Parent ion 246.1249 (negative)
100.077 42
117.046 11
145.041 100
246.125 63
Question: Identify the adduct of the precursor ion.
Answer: [M-H]-
Question: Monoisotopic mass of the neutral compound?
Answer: 247.1321
Question: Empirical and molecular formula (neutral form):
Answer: C13H17N3O2
Question: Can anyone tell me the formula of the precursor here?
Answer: C13H16N3O2-
Question: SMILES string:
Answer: CC(C)(C)C(=O)NCc1ccc2[nH]c(=O)[nH]c2c1
Question: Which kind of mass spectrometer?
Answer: Bruker timsTOF Pro 2
Question: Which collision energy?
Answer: 20/40/60 eV combined
Question: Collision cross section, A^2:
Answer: 169.1
